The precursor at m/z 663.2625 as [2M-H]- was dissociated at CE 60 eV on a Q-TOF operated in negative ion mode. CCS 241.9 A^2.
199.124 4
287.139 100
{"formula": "C15H19F3N2O3", "smiles": "Cc1ncc(C(=O)O)cc1C(=O)NC(CC(C)(C)C)C(F)(F)F"}
